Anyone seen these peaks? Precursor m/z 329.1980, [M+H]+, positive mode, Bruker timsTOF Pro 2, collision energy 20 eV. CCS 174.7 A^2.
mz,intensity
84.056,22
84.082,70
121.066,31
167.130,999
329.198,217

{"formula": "C18H24N4O2", "smiles": "COc1ccccc1CCC(=O)N1CCCCC1c1n[nH]c(C)n1"}
